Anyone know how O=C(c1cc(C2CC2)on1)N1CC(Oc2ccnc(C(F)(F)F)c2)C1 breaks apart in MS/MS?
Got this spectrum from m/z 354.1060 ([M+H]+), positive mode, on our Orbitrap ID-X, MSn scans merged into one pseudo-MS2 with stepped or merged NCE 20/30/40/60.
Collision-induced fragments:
mass_to_charge <- c(41.0386, 53.0385, 55.0542, 56.0494, 65.0384, 67.0541, 69.0333, 80.0493, 82.0286, 92.0493, 94.0650, 110.0599, 122.0600, 126.0548, 136.0392, 149.0708, 154.0497, 161.0708, 191.0814, 354.1053)
rel_int <- c(8, 15, 26, 8, 5, 7, 72, 4, 8, 4, 13, 3, 4, 4, 17, 4, 90, 3, 100, 27)
assignment <- c("C3H5+", NA, NA, "C3H6N+", NA, NA, "C4H5O+", "C5H6N+", "C4H4NO+", "C6H6N+", "C6H8N+", "C6H8NO+", "C7H8NO+", NA, "C7H6NO2+", "C8H9N2O+", NA, "C9H9N2O+", "C10H11N2O2+", "C16H15F3N3O3+")
